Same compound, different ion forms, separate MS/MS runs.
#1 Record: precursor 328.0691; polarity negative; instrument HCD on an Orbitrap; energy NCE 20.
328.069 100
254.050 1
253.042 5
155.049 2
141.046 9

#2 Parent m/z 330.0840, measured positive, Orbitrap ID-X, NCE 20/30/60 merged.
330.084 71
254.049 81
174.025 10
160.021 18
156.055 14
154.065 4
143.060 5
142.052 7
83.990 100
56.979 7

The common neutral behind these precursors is 329.0764 from 328.0691 as [M-H]-; 329.0767 from 330.0840 as [M+H]+.
1. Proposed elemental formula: C15H15N5S2
2. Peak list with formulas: from the [M+H]+ precursor, 254.049 C12H8N5S+, 56.979 C2HS+
3. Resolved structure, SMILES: CCCSCc1nnc2sc(-c3cc4ccccc4[nH]3)nn12
